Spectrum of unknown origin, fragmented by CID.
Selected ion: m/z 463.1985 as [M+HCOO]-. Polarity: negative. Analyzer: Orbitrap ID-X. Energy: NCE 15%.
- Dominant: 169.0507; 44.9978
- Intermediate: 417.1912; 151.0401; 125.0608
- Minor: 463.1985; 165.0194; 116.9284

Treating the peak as [M+HCOO]- leaves a neutral of 463.1985 - 44.9982 = 418.2003 Da.
Searched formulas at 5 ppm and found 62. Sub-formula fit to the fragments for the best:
C20H31FO8 0.0 ppm, 94%
C19H26F4N4O2 +2.6 ppm, 98%
C19H29F3N4OS -2.7 ppm, 98%
C23H30O7 +2.7 ppm, 98%
C21H27FN4O4 -3.2 ppm, 98%
Tied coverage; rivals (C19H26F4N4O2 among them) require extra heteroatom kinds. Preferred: C23H30O7, +2.7 ppm, RDBE 9.
Fragment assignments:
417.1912 C23H29O7-, loss of formic acid from the adduct (CH2O2)
169.0507 C8H9O4-, loss of C16H22O5
165.0194 C8H5O4-, loss of C16H26O5
151.0401 C8H7O3-, loss of C16H24O6
125.0608 C7H9O2-, loss of C17H22O7
44.9978 CHO2-, loss of C23H30O7
Substructures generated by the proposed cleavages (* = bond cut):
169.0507 *OC(=O)C=CC=CC(=O)C(C)O
151.0401 *C(=O)C=CC=CC(=O)C(C)O
125.0608 *C=CC=CC(=O)C(C)O
Output: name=(E,E)-6-carbonyl-7-hydroxy-2,4-octadienoic acid 6-strobilactone-B ester; formula=C23H30O7; smiles=C1(C)(C)CCCC2(C)C1C(OC(=O)C=CC=CC(=O)C(C)O)C=C1COC(=O)C12O
Predicted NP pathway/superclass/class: Terpenoids; Sesquiterpenoids
